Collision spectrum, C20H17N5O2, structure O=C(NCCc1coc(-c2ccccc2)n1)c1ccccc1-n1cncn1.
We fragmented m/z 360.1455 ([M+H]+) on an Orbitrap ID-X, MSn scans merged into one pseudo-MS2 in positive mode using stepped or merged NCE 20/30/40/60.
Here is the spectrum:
big peaks (over 30%): 90.034 / 172.051
mid-size peaks (5 to 30%): 63.023 / 64.018 / 81.033 / 89.039 / 92.049 / 145.040
small peaks (up to 5%): 69.033 / 104.049 / 118.029 / 360.145
